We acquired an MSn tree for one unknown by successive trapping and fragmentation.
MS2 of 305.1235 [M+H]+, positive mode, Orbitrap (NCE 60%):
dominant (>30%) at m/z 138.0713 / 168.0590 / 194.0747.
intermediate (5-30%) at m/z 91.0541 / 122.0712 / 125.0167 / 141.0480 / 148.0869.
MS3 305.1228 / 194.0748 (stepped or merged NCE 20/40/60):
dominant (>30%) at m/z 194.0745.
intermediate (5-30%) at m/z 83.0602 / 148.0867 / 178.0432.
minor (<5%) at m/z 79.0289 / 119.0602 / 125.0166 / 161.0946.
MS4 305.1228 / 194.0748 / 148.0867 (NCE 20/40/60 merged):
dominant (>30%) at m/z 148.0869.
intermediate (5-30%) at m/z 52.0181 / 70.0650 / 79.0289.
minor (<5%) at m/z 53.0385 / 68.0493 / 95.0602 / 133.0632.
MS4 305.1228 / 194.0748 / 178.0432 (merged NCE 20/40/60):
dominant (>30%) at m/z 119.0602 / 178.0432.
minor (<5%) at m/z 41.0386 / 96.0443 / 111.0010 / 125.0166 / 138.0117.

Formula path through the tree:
C15H18FN4S+, minus C6H6FN gives C9H12N3S+, minus CH2S gives C8H10N3+
C15H18FN4S+, minus C6H6FN gives C9H12N3S+, minus CH4 gives C8H8N3S+
State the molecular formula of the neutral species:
C15H17FN4S
SMILES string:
CSc1nccc(N2CCN(c3ccccc3F)CC2)n1
